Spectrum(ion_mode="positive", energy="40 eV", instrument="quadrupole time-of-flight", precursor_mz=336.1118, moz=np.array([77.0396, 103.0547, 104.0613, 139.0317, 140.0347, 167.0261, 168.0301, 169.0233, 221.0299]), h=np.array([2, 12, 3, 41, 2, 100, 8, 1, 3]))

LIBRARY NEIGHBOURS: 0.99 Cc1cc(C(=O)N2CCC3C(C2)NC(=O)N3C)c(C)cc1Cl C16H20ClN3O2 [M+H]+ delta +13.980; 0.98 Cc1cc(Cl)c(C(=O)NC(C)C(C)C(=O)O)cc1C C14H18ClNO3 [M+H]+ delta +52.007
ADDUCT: [M+H]+
CANDIDATE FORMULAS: C9H18ClN9OS (+0.5 ppm), C14H17N5O3S (-2.0 ppm), C16H18ClN3O3 (+2.5 ppm), C10H20ClF2N3O5 (-4.3 ppm), C11H24ClFNO5P (-5.8 ppm); 74 CHNOPSFCl formulas within 10 ppm
FORMULA: C16H18ClN3O3
FRAGMENTS: 167.0261 C9H8ClO+; 139.0317 C8H8Cl+; 103.0547 C8H7+
SMILES: c1(C)cc(C(=O)N2CCC(c3n[nH]c(=O)o3)CC2)c(C)cc1Cl
